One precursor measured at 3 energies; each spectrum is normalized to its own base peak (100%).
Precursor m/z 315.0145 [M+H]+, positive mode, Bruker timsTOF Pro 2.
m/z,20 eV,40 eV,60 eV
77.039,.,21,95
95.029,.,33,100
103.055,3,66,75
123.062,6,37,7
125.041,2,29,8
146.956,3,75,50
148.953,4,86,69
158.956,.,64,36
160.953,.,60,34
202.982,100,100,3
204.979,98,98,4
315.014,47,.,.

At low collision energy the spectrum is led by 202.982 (C6H8BrN2O+); at high energy, 95.029 (C6H4F+) takes over.
Product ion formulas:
202.982 C6H8BrN2O+; 146.956 C3H4BrN2+; 125.041 C7H6FO+; 123.062 C8H8F+; 95.029 C6H4F+; 77.039 C6H5+
What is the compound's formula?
C12H12BrFN2O2
Give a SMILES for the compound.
c1cc(F)ccc1OCC(O)Cn1cc(Br)cn1
